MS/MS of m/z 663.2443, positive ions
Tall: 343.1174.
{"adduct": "[2M+Na]+", "neutral_mass": "320.1273", "formula": "C18H16N4O2", "precursor_ion": "C36H32N8NaO4+", "instrument": "Bruker timsTOF Pro 2", "collision_energy": "40 eV", "ccs": "246.7"}
